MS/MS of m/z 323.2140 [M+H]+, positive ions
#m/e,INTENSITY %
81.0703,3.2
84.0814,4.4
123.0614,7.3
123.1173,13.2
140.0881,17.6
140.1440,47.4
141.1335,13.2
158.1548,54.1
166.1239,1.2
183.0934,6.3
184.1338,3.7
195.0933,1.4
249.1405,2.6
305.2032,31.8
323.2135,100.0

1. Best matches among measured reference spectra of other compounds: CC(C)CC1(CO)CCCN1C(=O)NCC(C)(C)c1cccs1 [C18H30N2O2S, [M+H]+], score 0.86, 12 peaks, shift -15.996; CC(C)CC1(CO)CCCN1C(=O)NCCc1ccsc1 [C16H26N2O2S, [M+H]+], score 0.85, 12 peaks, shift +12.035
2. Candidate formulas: C15H28F2N2O3 (-0.2 ppm), C18H27FN2O2 (+3.3 ppm), C15H31FN2O2S (-7.2 ppm), C11H24F2N8O (+8.1 ppm), C13H30N4O3S (+8.9 ppm); 18 CHNOPSFCl formulas within 10 ppm
3. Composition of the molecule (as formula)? C18H27FN2O2
4. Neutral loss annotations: H2O (water) to 305.2032
5. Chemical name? N-[2-(4-fluorophenyl)ethyl]-2-(hydroxymethyl)-2-(2-methylpropyl)pyrrolidine-1-carboxamide
6. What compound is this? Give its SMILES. CC(C)CC1(CO)CCCN1C(=O)NCCc1ccc(F)cc1
7. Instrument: Bruker timsTOF Pro 2
8. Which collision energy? 20 eV
9. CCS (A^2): 175.9
